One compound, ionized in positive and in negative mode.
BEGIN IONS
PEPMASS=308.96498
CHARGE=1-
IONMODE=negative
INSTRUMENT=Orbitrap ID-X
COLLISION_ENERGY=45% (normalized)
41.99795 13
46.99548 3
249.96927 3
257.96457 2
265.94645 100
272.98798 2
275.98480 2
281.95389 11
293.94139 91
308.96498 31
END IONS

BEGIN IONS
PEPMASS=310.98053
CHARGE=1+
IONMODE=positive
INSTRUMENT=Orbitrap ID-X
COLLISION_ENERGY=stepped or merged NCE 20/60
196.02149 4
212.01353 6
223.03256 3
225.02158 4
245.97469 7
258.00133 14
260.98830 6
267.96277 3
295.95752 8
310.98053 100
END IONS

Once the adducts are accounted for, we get 309.9723 from 308.96498 as [M-H]-, 309.9733 from 310.98053 as [M+H]+.
Question: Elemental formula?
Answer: C13H8Cl2N2OS
Question: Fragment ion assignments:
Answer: from the [M+H]+ precursor, 295.95752 C12H6Cl2N2OS+; 260.98830 C12H6ClN2OS+; 258.00133 C13H7ClN2S+; 245.97469 C12H4Cl2N2+; 212.01353 C12H5ClN2+
Question: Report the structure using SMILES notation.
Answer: c1(Cl)cc(Cl)ccc1-c1cc(SC)c(C#N)c(=O)[nH]1
